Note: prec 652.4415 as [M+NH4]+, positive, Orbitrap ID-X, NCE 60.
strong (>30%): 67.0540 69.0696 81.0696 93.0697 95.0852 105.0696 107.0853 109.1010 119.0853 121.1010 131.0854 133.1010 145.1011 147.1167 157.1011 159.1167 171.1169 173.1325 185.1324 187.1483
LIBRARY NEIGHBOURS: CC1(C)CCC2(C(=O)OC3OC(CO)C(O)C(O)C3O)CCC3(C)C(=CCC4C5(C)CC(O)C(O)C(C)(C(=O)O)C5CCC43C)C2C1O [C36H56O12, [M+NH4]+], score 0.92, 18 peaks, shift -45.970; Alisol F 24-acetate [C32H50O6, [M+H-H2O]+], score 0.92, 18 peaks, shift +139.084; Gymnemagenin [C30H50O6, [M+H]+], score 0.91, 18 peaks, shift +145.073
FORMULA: C36H58O9
NP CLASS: Terpenoids / Triterpenoids
SMILES: CC(CC=CC(C)(C)O)C1CCC2(C)C3C(OC4OC(CO)C(O)C(O)C4O)C=C4C(CCC(O)C4(C)C)C3(C=O)CCC12C
NAME: Momordicoside L
